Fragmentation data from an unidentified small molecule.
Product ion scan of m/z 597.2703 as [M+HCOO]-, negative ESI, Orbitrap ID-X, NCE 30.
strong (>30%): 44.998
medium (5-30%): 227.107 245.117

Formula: C32H40O8
Name: Handelin
Smiles: C=C1C(=O)OC2C1CCC(C)(O)C13C=CC(C)(C21)C1(C3)C(=O)OC2C3C(C)=CCC3C(C)(O)CC(OC(C)=O)C21
